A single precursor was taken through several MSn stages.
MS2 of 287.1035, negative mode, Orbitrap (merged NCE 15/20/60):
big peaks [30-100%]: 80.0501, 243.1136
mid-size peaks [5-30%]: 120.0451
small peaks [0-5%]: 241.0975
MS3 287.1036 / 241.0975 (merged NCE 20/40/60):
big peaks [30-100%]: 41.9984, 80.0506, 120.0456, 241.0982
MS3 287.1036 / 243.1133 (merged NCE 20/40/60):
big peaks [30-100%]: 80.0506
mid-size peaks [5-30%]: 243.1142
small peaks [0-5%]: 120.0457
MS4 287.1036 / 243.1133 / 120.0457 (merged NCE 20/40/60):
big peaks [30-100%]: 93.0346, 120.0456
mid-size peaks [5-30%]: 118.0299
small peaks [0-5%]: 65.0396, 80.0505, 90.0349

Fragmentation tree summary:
C15H15N2O4-, minus CH2O2 gives C14H13N2O2-
C15H15N2O4-, minus CO2 gives C14H15N2O2-, minus C7H9NO gives C7H6NO-
Selected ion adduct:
[M-H]-
Formula:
C15H16N2O4
What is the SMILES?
COc1ccc(C(NC(=O)c2c[nH]cc2C)C(=O)O)cc1
